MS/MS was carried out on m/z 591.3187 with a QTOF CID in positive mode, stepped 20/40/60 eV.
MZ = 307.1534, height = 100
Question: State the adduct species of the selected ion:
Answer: [2M+Na]+
Question: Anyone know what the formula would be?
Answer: C16H20N4O
Question: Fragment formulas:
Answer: 307.1534 C16H20N4NaO+
